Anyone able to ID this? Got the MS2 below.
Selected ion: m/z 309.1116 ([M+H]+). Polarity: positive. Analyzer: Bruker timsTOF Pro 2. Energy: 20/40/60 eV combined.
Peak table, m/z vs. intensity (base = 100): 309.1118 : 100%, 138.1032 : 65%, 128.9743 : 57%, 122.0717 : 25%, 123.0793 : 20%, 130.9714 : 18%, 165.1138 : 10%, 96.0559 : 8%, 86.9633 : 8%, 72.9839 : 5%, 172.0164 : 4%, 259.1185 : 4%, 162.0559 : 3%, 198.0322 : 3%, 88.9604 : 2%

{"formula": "C14H17ClN4O2", "rdbe": "8", "groups": "amide, furan, aryl chloride", "smiles": "CC(C)c1nnc2n1CCN(C(=O)c1ccoc1Cl)C2C"}
